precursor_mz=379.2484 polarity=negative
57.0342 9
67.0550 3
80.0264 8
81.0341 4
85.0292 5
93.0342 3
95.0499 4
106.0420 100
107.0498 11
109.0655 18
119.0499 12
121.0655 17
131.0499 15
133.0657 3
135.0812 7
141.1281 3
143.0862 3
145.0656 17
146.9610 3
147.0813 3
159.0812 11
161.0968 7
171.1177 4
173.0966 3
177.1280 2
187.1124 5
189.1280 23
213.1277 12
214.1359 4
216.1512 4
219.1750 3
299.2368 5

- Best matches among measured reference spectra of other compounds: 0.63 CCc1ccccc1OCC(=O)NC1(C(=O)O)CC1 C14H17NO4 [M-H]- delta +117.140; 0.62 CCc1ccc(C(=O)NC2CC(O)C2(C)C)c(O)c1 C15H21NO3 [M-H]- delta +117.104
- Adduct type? [M-H]-
- State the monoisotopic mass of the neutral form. 380.2563
- What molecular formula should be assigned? C22H36O5
- Annotation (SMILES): CCCCC(C)CC(O)C=CC1C(O)CC(=O)C1CCCCC=CC(=O)O
- Exam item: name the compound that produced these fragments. Limaprost
- Which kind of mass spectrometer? Orbitrap ID-X
- Energy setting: 60% (normalized)
